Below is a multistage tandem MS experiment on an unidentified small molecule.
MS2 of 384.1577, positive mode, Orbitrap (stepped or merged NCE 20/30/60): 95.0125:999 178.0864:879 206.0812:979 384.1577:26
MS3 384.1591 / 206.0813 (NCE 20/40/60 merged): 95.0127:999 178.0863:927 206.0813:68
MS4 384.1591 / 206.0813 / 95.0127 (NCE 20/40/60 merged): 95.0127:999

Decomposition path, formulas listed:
C17H26N3O5S+, minus C6H14N2O2S gives C11H12NO3+, minus C6H9NO gives C5H3O2+
What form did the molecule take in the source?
[M+H]+
Chemical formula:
C17H25N3O5S
What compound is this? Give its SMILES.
O=C(NCCN1CCS(=O)(=O)CC1)C1CCCCN1C(=O)c1ccco1
